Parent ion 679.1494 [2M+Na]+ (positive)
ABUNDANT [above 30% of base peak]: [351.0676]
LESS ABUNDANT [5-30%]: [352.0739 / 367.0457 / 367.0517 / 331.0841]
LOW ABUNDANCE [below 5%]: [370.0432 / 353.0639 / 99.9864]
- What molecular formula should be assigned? C15H15ClF2N2O2
- MS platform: Bruker timsTOF Pro 2
- CE: 20 eV
- CCS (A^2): 238.8
